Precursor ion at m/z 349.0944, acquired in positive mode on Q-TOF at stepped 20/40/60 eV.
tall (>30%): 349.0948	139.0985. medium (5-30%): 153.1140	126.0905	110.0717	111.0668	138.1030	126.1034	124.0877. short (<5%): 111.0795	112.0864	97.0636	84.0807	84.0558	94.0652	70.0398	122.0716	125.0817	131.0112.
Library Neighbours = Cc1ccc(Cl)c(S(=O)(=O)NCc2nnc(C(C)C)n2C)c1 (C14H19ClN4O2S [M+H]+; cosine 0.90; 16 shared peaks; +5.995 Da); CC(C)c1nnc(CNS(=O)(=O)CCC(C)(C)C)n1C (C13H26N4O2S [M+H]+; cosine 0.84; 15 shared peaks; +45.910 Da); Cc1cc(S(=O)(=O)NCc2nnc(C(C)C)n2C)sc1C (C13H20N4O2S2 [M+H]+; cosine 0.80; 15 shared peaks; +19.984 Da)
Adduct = [M+H]+
Formula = C13H15F3N4O2S
Smiles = CC(C)c1nnc(CNS(=O)(=O)c2cc(F)c(F)c(F)c2)n1C
